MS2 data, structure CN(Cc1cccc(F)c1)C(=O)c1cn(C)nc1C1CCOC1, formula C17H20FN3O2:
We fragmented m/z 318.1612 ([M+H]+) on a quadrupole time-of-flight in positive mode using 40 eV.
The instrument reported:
strong (>30%): 109.0457 [C7H6F+] 123.0925 133.0770 151.0876
medium (5-30%): 92.0503 95.0611 106.0659 118.0536 121.0769 123.0561 135.0930 149.0716 161.0716 179.0820 [C9H11N2O2+]
weak (<5%): 83.0296 83.0607 [C4H7N2+] 94.0664 132.0687 [C8H8N2+] 137.0717
CCS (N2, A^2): 173.7
